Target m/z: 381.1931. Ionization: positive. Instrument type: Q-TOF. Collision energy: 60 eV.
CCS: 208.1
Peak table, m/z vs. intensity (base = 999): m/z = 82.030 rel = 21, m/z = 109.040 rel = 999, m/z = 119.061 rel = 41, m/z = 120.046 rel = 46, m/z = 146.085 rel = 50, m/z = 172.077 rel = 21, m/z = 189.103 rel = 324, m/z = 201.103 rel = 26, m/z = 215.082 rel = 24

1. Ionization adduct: [M+H]+
2. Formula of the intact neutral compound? C21H24N4O3
3. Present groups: amide, benzene ring, pyrazole
4. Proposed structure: Cc1nc(-c2cccc(NC(=O)c3cnn(C4CCOCC4)c3C)c2)oc1C
